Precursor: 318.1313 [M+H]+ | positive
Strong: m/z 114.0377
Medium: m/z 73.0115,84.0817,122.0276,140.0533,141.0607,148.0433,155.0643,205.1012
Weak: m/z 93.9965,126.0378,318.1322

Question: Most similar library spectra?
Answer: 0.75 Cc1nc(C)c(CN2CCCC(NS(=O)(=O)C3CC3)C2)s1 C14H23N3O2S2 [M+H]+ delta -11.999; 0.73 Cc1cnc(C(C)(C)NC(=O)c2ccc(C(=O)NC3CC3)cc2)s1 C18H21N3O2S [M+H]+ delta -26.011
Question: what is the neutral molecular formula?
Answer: C13H23N3O2S2
Question: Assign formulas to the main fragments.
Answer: 155.0643 C7H11N2S+, 148.0433 C5H10NO2S+, 114.0377 C5H8NS+
Question: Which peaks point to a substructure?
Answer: 84.0817 = tetrahydropyridinium (piperidine type)
Question: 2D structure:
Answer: Cc1nc(C)c(C(C)N(C)S(=O)(=O)N2CCCCC2)s1
Question: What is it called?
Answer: N-[1-(2,4-dimethyl-1,3-thiazol-5-yl)ethyl]-N-methylpiperidine-1-sulfonamide
Question: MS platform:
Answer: Bruker timsTOF Pro 2
Question: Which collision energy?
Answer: 40 eV
Question: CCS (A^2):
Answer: 172.0
